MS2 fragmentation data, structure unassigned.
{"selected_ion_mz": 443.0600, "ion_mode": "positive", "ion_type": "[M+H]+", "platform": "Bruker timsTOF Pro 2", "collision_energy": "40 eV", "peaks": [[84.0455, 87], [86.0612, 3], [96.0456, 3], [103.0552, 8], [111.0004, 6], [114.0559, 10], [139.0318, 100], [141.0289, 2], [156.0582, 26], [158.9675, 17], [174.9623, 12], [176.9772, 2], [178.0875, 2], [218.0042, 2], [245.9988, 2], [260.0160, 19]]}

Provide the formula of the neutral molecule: C19H20Cl2N2O4S. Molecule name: 4-(2-chlorobenzenesulfonyl)-N-[2-(2-chlorophenyl)ethyl]morpholine-2-carboxamide. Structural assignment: c1cccc(CCNC(=O)C2CN(S(=O)(=O)c3ccccc3Cl)CCO2)c1Cl.
